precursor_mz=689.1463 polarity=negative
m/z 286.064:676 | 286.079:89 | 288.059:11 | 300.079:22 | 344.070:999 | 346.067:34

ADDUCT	[2M-H]-
FORMULA	C18H16ClNO4
PRECURSOR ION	C36H31Cl2N2O8-
FRAGMENTS	344.070 C18H15ClNO4-; 286.064 C16H13ClNO2-
SMILES	O=C(O)COc1cccc(C(=O)N2CCc3c(Cl)cccc3C2)c1
INSTRUMENT	Bruker timsTOF Pro 2
COLLISION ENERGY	40 eV
CCS	244.0
